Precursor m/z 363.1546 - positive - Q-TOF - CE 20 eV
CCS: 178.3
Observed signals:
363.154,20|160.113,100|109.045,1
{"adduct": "[M+H]+", "candidate_formulas": "C14H26F4N2S2 (-0.1 ppm), C19H23FN2O2S (+2.5 ppm), C14H19ClN10 (-2.6 ppm), C11H27FN4O4S2 (+4.3 ppm); 93 CHNOPSFCl formulas within 10 ppm", "formula": "C19H23FN2O2S", "name": "1-(4-fluorophenyl)-N-methyl-N-{[2-(pyrrolidin-1-yl)phenyl]methyl}methanesulfonamide", "smiles": "CN(Cc1ccccc1N1CCCC1)S(=O)(=O)Cc1ccc(F)cc1"}
